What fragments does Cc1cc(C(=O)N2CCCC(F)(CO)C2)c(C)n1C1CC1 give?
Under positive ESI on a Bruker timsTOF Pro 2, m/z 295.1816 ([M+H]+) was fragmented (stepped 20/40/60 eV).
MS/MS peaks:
67.054 32 C5H7+
77.039 108 C6H5+
79.054 104 C6H7+
84.081 55 C5H10N+
87.061 36 C5H8F+
94.065 54 C6H8N+
97.065 31 C6H9O+
99.060 45 C6H8F+
112.076 41 C6H10NO+
120.045 62 C4H7FNO2+
121.053 61 C7H7NO+
122.060 63 C7H8NO+
130.067 259 C6H9FNO+
134.096 31 C9H12N+
140.071 77 C7H10NO2+
142.067 52 C7H9FNO+
160.078 440 C7H11FNO2+
162.092 999 C7H13FNO2+
275.176 142 C16H23N2O2+
295.182 864 C16H24FN2O2+
